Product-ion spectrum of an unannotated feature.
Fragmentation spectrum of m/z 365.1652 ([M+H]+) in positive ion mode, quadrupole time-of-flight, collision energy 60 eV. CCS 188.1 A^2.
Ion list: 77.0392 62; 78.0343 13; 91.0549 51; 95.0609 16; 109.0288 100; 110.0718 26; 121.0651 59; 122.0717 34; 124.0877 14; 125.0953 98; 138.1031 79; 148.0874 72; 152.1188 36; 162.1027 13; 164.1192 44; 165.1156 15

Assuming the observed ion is [M+H]+, M is 365.1652 - 1.0073 = 364.1579 Da.
Taking C17H24N4O3S from the 76 candidates at 10 ppm (+2.8 ppm error, RDBE 8).
Fragment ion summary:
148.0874 C8H10N3+, loss of C9H15NO3S
138.1031 C7H12N3+, loss of C10H13NO3S
121.0651 C8H9O+, loss of C9H16N4O2S
91.0549 C7H7+, loss of C10H18N4O3S
77.0392 C6H5+, loss of C11H20N4O3S; phenyl
Candidate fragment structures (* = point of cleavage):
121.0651 *c1ccc(OCC)cc1
77.0392 *c1ccc(*)cc1
In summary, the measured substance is CCOc1ccc(S(=O)(=O)NC2CCc3nnc(C(C)C)n3C2)cc1, of composition C17H24N4O3S.
